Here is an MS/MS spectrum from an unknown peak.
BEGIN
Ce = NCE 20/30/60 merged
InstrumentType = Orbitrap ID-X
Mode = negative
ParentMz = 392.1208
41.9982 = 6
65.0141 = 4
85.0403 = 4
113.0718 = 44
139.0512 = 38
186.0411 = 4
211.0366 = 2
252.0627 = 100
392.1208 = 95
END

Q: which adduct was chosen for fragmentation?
[M-H]-
What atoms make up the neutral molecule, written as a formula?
C17H23N5O2S2
Structure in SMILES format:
Cc1nc(NC(=O)N2CCCC2C(N)=O)sc1-c1csc(C(C)(C)C)n1
